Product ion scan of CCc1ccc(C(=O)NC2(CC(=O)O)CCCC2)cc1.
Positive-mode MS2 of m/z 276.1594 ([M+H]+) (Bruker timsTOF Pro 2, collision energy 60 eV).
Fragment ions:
| m/z | rel. int. |
|---|---|
| 77.0396 | 90 |
| 79.0551 | 100 |
| 81.0704 | 10 |
| 84.0815 | 4 |
| 103.0552 | 73 |
| 105.0706 | 81 |
| 109.0654 | 3 |
| 133.0667 | 53 |
Ion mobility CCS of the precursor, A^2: 166.3
